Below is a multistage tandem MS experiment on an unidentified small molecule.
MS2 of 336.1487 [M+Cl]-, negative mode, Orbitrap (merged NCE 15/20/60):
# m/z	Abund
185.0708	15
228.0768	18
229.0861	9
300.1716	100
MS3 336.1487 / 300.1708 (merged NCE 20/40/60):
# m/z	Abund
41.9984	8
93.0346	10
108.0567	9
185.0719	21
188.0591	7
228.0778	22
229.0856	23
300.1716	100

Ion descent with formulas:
C17H23ClN3O2-, minus ClH gives C17H22N3O2-
{"formula": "C17H23N3O2", "smiles": "c1c(C)nn(C)c1NC(=O)c1ccc(OCCCCC)cc1"}
